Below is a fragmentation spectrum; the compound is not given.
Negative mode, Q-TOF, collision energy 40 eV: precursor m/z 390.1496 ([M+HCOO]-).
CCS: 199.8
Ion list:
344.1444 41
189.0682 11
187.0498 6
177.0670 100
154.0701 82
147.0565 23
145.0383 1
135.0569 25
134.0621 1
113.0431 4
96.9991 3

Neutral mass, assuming [M+HCOO]-: 390.1496 - 44.9982 = 345.1514 Da.
Formula: C18H23N3O2S, +0.9 ppm, RDBE 9 (one of 57 candidates at 10 ppm).
Subformula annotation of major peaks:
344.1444 C18H22N3O2S-, loss of formic acid from the adduct (CH2O2)
189.0682 C10H9N2O2-, loss of C9H15NO2S
187.0498 C10H7N2O2-, loss of C9H17NO2S
177.0670 C9H9N2O2-, loss of C10H15NO2S
154.0701 C8H12NS-, loss of C11H12N2O4
147.0565 C8H7N2O-, loss of C11H17NO3S
135.0569 C7H7N2O-, loss of C12H17NO3S
Fragment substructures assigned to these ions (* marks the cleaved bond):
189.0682 *CNC(=O)c1cccc(NC(C)=O)c1
187.0498 *CCNC(=O)c1cccc(NC(*)=O)c1
177.0670 *NC(=O)c1cccc(NC(C)=O)c1
154.0701 *Cc1nc(C(C)(C)C)cs1
ID: CC(=O)Nc1cccc(C(=O)NCCc2nc(C(C)(C)C)cs2)c1  FORMULA: C18H23N3O2S
